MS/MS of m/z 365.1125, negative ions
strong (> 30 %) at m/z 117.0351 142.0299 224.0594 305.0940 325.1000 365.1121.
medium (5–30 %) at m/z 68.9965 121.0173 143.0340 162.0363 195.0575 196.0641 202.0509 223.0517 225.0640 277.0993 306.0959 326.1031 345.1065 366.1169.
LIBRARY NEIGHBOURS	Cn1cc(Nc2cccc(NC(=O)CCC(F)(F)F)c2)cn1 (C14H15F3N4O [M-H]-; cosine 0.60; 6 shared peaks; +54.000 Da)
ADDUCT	[M-H]-
FORMULA	C18H17F3N2O3
FRAGMENTS	345.1065 C18H15F2N2O3-; 325.1000 C18H14FN2O3-; 305.0940 C18H13N2O3-; 202.0509 C11H8NO3-; 196.0641 C12H8N2O-; 162.0363 C9H5FNO-; 117.0351 C8H5O-; 68.9965 CF3-
SMILES	O=C(NC(c1ccccc1)C(F)(F)F)C1CC(=O)N(Cc2ccco2)C1
INSTRUMENT	Bruker timsTOF Pro 2
COLLISION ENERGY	20/40/60 eV combined
CCS	183.1
